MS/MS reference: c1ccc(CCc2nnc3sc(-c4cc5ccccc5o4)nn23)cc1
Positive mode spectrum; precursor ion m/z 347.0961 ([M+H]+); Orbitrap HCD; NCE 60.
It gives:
dominant (>30%)	157.0393
intermediate (5-30%)	91.0538 129.0444 158.0473 161.0053 175.0085 256.0416
minor (<5%)	106.0648 121.0103 132.0805 149.0054 216.0591
